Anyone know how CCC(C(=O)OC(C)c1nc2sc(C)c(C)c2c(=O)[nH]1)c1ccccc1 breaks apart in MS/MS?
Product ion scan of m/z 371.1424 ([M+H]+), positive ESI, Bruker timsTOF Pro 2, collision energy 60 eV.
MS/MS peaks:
strong (>30%): 91.055 [C7H7+] 154.033 126.038 189.049 [C10H9N2S+] 207.059 [C10H11N2OS+]
medium (5-30%): 99.027 92.050 163.033 [C8H7N2S+] 164.054 127.030 93.058 166.033 65.039 [C5H5+] 138.038 156.030
weak (<5%): 109.011
